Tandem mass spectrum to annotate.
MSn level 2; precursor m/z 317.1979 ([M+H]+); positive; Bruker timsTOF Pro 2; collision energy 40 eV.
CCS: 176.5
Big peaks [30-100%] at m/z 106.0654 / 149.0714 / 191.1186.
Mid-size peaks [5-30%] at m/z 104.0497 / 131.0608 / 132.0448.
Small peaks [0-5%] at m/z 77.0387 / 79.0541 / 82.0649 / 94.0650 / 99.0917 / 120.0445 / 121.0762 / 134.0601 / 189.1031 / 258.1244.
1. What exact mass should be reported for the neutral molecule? 316.1899
2. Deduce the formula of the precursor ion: C17H25N4O2+
3. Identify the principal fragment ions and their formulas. 191.1186 C11H15N2O+; 149.0714 C8H9N2O+; 132.0448 C8H6NO+; 131.0608 C8H7N2+; 106.0654 C7H8N+
4. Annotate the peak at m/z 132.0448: C8H6NO+
5. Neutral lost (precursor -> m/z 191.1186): C6H10N2O
6. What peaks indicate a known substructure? 77.0387 = phenyl
7. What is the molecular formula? C17H24N4O2
8. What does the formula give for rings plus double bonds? 8
9. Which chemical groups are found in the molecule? amide; aniline nitrogen; benzene ring
10. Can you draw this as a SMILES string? CCCCc1noc(CNc2cccc(C(=O)NC(C)C)c2)n1
